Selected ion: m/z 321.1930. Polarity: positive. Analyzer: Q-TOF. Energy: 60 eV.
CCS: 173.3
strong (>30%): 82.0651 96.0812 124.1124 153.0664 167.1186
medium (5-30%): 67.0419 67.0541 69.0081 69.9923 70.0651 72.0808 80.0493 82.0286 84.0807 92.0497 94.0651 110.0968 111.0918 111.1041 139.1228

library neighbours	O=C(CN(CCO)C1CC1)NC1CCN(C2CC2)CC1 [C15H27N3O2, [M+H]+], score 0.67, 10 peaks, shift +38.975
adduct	[M+H]+
neutral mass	320.1848
formula	C16H24N4O3
fragments	167.1186 C9H15N2O+; 153.0664 C7H9N2O2+; 124.1124 C8H14N+; 111.0918 C6H11N2+; 96.0812 C6H10N+; 82.0651 C5H8N+; 82.0286 C4H4NO+; 69.9923 C2NO2+
groups	amide; tertiary amine; piperazine; pyrrolidine
smiles	CC(C)c1cc(NC(=O)C(=O)N2CC3CCCN3CC2C)no1
